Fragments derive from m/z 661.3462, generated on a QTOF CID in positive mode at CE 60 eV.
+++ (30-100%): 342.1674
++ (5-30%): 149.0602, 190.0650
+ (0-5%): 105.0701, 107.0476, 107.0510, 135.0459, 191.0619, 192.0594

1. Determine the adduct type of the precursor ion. [2M+Na]+
2. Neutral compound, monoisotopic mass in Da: 319.1784
3. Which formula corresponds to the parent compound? C18H25NO4
4. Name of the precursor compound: (3-{4-[(oxolan-2-yl)methoxy]piperidine-1-carbonyl}phenyl)methanol
5. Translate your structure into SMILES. O=C(c1cccc(CO)c1)N1CCC(OCC2CCCO2)CC1
